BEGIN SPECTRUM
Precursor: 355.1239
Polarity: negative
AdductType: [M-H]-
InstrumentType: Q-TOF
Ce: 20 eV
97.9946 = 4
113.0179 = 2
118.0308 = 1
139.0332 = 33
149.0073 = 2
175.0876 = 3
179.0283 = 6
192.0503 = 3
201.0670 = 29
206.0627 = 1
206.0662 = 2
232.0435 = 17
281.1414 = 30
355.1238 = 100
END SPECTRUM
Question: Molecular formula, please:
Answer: C18H20N4O2S
Question: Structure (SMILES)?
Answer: O=C(CSc1nccn1C1CC1)Nc1cccc(C(=O)NC2CC2)c1
